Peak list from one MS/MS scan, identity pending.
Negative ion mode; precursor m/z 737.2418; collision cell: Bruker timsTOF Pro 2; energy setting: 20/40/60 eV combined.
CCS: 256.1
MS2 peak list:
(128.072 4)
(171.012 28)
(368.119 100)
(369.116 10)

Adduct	[2M-H]-
Formula	C17H23NO6S
Groups	carboxylic acid, amide, sulfone, benzene ring, pyrrolidine
Smiles	CC1(C(=O)O)CCN(C(=O)CCCOc2ccc(S(C)(=O)=O)cc2)C1
Name	1-[4-(4-methanesulfonylphenoxy)butanoyl]-3-methylpyrrolidine-3-carboxylic acid
